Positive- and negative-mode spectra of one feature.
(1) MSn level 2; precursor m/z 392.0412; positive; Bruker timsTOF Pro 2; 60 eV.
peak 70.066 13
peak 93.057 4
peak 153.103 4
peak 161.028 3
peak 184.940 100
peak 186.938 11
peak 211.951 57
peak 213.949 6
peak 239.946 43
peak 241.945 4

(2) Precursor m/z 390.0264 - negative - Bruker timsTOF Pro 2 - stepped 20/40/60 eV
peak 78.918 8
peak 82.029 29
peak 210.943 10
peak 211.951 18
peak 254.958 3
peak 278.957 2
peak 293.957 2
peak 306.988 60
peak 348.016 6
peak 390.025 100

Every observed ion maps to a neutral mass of 391.0339 from 392.0412 as [M+H]+; 391.0337 from 390.0264 as [M-H]-.
Neutral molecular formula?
C17H15BrFN3O2
Major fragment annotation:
from the [M+H]+ precursor, 239.946 C9H4BrFNO+; 211.951 C8H4BrFN+; 153.103 C8H13N2O+; 93.057 C6H7N+; 70.066 C4H8N+
Structure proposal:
Cc1cc(C2CCCN2C(=O)c2cc3c(F)cc(Br)cc3[nH]2)no1
Name:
6-bromo-4-fluoro-2-[2-(5-methyl-1,2-oxazol-3-yl)pyrrolidine-1-carbonyl]-1H-indole
